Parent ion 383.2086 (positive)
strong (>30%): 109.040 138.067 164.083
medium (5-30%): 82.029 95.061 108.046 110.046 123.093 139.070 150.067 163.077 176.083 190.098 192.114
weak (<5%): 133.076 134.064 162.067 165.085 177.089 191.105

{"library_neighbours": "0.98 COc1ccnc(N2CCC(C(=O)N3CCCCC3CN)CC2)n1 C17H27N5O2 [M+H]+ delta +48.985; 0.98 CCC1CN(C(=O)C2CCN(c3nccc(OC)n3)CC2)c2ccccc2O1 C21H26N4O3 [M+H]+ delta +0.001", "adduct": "[M+H]+", "candidate_formulas": "C21H26N4O3 (+2.2 ppm), C19H28F2N4S (+2.7 ppm), C17H30F3N2O2P (+4.2 ppm), C16H35ClN4S2 (+5.6 ppm), C14H23FN10O2 (+6.2 ppm); 62 CHNOPSFCl formulas within 10 ppm", "formula": "C21H26N4O3", "fragments": "192.114 C10H14N3O+, 190.098 C10H12N3O+, 176.083 C9H10N3O+, 164.083 C8H10N3O+, 150.067 C7H8N3O+, 138.067 C6H8N3O+, 109.040 C5H5N2O+, 95.061 C5H7N2+", "smiles": "COc1ccnc(N2CCC(C(=O)N3CC(C)Oc4ccc(C)cc43)CC2)n1", "name": "4-[1-(4-methoxypyrimidin-2-yl)piperidine-4-carbonyl]-2,6-dimethyl-3,4-dihydro-2H-1,4-benzoxazine", "instrument": "Bruker timsTOF Pro 2", "collision_energy": "60 eV", "ccs": "193.7"}
